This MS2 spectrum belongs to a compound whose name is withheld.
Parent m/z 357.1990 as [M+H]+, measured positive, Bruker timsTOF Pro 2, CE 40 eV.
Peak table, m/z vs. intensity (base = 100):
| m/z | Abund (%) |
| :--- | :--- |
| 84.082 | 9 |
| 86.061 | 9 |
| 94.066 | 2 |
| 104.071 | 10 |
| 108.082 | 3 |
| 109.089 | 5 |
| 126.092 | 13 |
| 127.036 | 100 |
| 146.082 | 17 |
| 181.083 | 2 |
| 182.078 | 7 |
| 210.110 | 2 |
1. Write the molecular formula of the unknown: C18H26F2N2O3
2. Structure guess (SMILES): CC1(C)CN(Cc2ccc(F)c(F)c2)CC(COCC(=O)N(C)C)O1
